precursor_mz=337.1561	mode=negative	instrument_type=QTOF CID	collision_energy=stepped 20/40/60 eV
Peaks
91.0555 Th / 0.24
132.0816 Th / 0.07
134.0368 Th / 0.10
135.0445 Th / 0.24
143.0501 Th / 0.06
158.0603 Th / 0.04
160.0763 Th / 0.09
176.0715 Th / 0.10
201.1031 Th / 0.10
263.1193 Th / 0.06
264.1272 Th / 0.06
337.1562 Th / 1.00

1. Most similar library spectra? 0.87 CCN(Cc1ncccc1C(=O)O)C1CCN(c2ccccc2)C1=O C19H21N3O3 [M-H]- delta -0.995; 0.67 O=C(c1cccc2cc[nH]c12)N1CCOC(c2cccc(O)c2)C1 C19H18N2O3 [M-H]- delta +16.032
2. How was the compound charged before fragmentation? [M-H]-
3. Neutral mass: 338.1630
4. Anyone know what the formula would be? C20H22N2O3
5. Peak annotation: 176.0715 C10H10NO2-; 135.0445 C8H7O2-; 91.0555 C7H7-
6. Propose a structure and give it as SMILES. CCN(Cc1ccccc1C(=O)O)C1CCN(c2ccccc2)C1=O
